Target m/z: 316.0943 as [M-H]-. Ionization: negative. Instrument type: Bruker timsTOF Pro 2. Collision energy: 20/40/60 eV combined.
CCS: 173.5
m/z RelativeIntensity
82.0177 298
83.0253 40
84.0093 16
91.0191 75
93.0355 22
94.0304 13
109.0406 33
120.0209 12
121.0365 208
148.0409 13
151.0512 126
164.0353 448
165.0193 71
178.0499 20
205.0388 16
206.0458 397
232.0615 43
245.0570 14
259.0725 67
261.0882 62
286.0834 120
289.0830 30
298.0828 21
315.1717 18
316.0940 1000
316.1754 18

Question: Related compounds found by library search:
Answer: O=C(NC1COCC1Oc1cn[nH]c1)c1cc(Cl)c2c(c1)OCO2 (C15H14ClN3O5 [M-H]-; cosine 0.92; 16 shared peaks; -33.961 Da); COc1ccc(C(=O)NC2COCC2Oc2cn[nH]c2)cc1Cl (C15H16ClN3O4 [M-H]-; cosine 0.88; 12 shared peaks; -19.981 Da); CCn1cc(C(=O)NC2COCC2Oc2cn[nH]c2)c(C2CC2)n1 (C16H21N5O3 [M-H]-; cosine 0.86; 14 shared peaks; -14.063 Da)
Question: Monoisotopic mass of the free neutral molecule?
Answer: 317.1012
Question: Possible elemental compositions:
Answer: C11H11F4N7 (+1.2 ppm), C15H15N3O5 (+1.3 ppm), C10H18F3N3O3S (-1.6 ppm), C12H19ClF3NO3 (+3.2 ppm), C19H15N3S (+9.2 ppm); 51 CHNOPSFCl formulas within 10 ppm
Question: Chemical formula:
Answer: C15H15N3O5
Question: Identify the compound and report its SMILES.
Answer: O=C(NC1COCC1Oc1cn[nH]c1)c1ccc2c(c1)OCO2
